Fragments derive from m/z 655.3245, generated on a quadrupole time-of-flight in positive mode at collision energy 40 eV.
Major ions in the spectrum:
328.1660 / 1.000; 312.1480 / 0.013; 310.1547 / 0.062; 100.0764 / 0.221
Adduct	[2M+H]+
Formula	C18H21N3O3
Fragments	328.1660 C18H22N3O3+; 310.1547 C18H20N3O2+; 100.0764 C5H10NO+
Name	N-(2,3-dihydro-1H-inden-2-yl)-2-[(3-hydroxypyrrolidin-1-yl)methyl]-1,3-oxazole-4-carboxamide
Smiles	O=C(NC1Cc2ccccc2C1)c1coc(CN2CCC(O)C2)n1
